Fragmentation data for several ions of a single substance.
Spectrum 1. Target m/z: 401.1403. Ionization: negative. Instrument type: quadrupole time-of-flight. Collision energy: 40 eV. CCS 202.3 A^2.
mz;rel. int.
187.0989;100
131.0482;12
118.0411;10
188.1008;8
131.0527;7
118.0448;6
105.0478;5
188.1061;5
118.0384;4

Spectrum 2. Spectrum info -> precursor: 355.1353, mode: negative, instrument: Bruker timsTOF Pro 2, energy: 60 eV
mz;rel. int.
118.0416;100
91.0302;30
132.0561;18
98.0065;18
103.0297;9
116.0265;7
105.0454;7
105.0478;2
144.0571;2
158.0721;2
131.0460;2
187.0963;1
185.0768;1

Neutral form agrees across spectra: 356.1421 from 401.1403 as [M+HCOO]-; 356.1426 from 355.1353 as [M-H]-.
1. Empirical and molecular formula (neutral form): C17H20N6OS
2. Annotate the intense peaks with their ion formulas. from the [M-H]- precursor, 132.0561 C7H6N3-; 118.0416 C6H4N3-; 103.0297 C6H3N2-; 98.0065 C4H4NS-; 91.0302 C5H3N2-
3. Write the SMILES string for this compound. n1cc(C#N)ccc1N1CCN(C(=O)NC(C)c2nc(C)cs2)CC1
